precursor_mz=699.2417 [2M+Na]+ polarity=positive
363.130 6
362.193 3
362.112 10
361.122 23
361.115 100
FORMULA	C19H18N2O4
INSTRUMENT	Bruker timsTOF Pro 2
COLLISION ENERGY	40 eV
